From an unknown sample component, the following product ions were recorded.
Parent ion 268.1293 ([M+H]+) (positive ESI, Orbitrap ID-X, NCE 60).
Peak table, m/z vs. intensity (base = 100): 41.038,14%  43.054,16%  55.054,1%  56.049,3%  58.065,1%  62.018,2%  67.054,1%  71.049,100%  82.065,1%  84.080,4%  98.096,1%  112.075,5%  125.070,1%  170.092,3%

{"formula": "C12H17N3O4", "smiles": "O=C(C1CCCO1)N1CCC(c2n[nH]c(=O)o2)CC1"}
